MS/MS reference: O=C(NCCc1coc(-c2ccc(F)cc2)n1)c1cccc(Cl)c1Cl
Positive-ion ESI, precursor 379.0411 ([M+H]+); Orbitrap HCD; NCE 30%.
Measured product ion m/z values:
strong (>30%): 190.0666 [C11H9FNO+]
medium (5-30%): 172.9559 [C7H3Cl2O+] 69.0335
weak (<5%): 162.0716 [C10H9FN+] 122.0402 135.0606
